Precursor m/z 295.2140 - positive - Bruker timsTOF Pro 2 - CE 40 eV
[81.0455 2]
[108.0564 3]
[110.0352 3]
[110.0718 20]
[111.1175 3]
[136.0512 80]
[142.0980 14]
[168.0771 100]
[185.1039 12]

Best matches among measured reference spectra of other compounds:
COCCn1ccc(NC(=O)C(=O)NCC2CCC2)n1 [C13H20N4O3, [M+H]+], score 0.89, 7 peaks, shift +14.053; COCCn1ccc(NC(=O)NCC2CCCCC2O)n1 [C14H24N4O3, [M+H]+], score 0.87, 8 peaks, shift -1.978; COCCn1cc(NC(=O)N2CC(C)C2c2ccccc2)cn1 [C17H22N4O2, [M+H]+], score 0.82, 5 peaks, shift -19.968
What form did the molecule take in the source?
[M+H]+
Candidate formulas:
C8H26N10S (+1.6 ppm), C15H26N4O2 (+3.9 ppm), C14H30O6 (+8.4 ppm), C8H23FN10O (+9.1 ppm); 11 CHNOPSFCl formulas within 10 ppm
Composition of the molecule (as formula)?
C15H26N4O2
Which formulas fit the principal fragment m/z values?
185.1039 C7H13N4O2+, 168.0771 C7H10N3O2+, 142.0980 C6H12N3O+, 136.0512 C6H6N3O+, 110.0718 C5H8N3+
Structure, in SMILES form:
COCCn1ccc(NC(=O)NC2CCC(C)(C)CC2)n1
